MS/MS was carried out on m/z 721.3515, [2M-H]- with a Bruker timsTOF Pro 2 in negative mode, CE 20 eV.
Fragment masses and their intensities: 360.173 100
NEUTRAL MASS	361.1790
FORMULA	C22H23N3O2
FRAGMENTS	360.173 C22H22N3O2-
RDBE	13
